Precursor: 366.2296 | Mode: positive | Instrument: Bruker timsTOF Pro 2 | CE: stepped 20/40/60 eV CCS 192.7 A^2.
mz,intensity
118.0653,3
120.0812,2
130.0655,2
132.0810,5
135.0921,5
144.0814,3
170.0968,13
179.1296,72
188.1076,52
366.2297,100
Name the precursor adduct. [M+H]+
Empirical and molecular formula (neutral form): C21H27N5O
Annotated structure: c1ccc(C(C)Nc2cc(N3CCCCC3)ncn2)cc1N1CCCC1=O
